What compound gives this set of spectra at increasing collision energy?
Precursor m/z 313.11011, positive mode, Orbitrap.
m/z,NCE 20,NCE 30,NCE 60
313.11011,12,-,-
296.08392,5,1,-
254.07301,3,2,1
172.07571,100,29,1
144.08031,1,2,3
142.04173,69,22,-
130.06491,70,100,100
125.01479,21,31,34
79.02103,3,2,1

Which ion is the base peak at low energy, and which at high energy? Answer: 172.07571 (C11H10NO+) and 130.06491 (C9H8N+), respectively.
{"adduct": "[M+H]+", "fragments": "172.07571 C11H10NO+; 142.04173 C7H9ClN+; 130.06491 C9H8N+; 125.01479 C7H6Cl+", "formula": "C18H17ClN2O", "smiles": "O=C(CCc1ccc2cc[nH]c2c1)NCc1cccc(Cl)c1", "name": "N-[(3-CHLOROPHENYL)METHYL]-3-(1H-INDOL-6-YL)PROPANAMIDE"}
